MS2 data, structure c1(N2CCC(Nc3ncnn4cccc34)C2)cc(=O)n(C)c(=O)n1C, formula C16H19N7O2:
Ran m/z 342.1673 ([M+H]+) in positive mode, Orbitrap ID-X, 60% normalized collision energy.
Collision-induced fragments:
[69.0446;0.04 82.0286;0.07 94.0650;0.11 96.0443;0.02 132.0555;0.20(C7H6N3+) 151.0865;0.04 159.0664;1.00(C8H7N4+) 172.0743;0.02(C9H8N4+) 173.0822;0.04(C9H9N4+) 185.0821;0.03(C10H9N4+) 187.0977;0.18(C10H11N4+) 230.1037;0.06]
